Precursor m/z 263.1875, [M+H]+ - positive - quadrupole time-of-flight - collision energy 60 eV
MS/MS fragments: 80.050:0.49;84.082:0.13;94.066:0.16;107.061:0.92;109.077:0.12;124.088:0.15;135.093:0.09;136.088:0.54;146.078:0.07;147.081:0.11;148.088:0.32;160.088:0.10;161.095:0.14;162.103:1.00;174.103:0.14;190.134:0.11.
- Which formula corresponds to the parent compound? C14H22N4O
- Translate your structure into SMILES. CCC(=O)NC1CCCN(c2ncc(C)c(C)n2)C1
